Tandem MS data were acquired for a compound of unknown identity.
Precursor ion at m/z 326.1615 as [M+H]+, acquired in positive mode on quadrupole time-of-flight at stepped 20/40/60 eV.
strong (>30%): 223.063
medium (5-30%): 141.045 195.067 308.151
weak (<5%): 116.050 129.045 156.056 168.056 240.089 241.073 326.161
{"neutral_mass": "325.1539", "fragments": "308.151 C17H18N5O+; 223.063 C12H7N4O+; 195.067 C11H7N4+", "neutral_losses": "H2O (water) to 308.151", "formula": "C17H19N5O2", "groups": "amide, alcohol, pyridine, pyrazole, pyrimidine", "smiles": "CCC(C)(O)CNC(=O)c1cnn2c(-c3cccnc3)ccnc12"}
